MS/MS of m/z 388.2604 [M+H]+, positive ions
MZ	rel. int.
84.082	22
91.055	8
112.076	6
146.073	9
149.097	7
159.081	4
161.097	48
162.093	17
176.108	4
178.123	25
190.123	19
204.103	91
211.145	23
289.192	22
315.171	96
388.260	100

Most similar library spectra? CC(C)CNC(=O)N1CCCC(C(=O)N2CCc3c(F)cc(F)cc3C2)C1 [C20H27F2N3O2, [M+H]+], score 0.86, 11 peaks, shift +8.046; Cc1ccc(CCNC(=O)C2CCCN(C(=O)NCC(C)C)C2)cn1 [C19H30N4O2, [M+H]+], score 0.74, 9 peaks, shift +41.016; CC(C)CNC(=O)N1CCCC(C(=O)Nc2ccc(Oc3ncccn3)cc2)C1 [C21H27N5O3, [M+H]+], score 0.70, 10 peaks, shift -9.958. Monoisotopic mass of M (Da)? 387.2522. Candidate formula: C22H33N3O3. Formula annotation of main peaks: 315.171 C18H23N2O3+; 211.145 C11H19N2O2+; 204.103 C12H14NO2+; 178.123 C11H16NO+; 161.097 C11H13O+. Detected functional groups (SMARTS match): amide, methoxy, urea, benzene ring, piperidine. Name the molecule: 3-(6-methoxy-2,3,4,5-tetrahydro-1H-3-benzazepine-3-carbonyl)-N-(2-methylpropyl)piperidine-1-carboxamide. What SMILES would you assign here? COc1cccc2c1CCN(C(=O)C1CCCN(C(=O)NCC(C)C)C1)CC2. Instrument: Bruker timsTOF Pro 2. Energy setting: stepped 20/40/60 eV. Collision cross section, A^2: 194.6.
